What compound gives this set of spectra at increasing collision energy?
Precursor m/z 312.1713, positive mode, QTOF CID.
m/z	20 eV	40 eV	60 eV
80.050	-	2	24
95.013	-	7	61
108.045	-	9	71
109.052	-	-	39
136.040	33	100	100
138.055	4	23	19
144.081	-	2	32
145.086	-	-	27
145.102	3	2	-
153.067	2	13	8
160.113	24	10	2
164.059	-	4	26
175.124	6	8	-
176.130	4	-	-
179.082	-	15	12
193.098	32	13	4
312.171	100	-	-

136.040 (C7H6NO2+) becomes the base peak at high energy, while 312.171 (C18H22N3O2+) holds that role at low energy.
Adduct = [M+H]+
Formula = C18H21N3O2
Smiles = C(=O)(c1ccc(=O)n(C)c1)N1Cc2ccccc2N(C)CC1C
